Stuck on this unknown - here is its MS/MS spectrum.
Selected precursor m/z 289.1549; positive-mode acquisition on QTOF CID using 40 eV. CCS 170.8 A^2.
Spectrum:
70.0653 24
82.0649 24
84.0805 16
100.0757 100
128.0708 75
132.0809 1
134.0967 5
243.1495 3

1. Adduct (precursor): [M+H]+
2. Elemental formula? C16H20N2O3
3. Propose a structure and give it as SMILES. O=C(O)C1CCCN1CC(=O)N1CCc2ccccc2C1
